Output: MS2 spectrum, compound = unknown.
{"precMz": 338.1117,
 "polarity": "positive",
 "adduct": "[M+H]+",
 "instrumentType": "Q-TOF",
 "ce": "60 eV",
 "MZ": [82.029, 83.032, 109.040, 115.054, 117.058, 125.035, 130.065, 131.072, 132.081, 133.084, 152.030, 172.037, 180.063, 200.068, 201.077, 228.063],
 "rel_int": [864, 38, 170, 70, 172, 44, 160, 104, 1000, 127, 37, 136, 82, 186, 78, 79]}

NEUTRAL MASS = 337.1038
PRECURSOR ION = C16H15F3N3O2+
FRAGMENTS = 228.063 C11H9F3NO+; 201.077 C10H10F3N+; 200.068 C10H9F3N+; 172.037 C8H5F3N+; 131.072 C9H9N+; 130.065 C9H8N+; 117.058 C8H7N+; 109.040 C5H5N2O+
FORMULA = C16H14F3N3O2
RDBE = 10
GROUPS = amide, methoxy, benzene ring, pyrimidine, trifluoromethyl
SMILES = COc1cc(C(=O)N2CCC(C(F)(F)F)c3ccccc32)ncn1
